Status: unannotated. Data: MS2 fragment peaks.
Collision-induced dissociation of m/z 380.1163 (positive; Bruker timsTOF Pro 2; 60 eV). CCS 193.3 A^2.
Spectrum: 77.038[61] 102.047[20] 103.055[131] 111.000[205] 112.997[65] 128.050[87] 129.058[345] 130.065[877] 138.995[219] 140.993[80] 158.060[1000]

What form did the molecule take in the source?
[M+H]+
What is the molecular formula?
C21H18ClN3O2
Moieties:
amide; benzene ring; pyridine; piperazine; aryl chloride
SMILES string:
O=C(c1ccc(Cl)cc1)N1CCN(C(=O)c2cccc3ncccc23)CC1
Assigned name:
5-[4-(4-chlorobenzoyl)piperazine-1-carbonyl]quinoline
